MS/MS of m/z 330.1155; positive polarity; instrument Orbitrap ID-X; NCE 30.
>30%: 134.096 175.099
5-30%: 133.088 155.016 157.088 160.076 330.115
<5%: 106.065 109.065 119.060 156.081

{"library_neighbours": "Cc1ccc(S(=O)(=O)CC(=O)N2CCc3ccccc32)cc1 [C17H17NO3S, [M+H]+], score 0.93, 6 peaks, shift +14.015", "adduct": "[M+H]+", "candidate_formulas": "C10H15N7O6 (-0.5 ppm), C18H19NO3S (-1.0 ppm), C16H13F2N5O (-1.8 ppm), C10H21ClFN5O2S (-1.9 ppm); 28 CHNOPSFCl formulas within 5 ppm", "formula": "C18H19NO3S", "fragments": "175.099 C11H13NO+, 160.076 C10H10NO+, 155.016 C7H7O2S+, 134.096 C9H12N+, 133.088 C9H11N+", "smiles": "Cc1ccc(S(=O)(=O)CC(=O)N2c3ccccc3CC2C)cc1"}
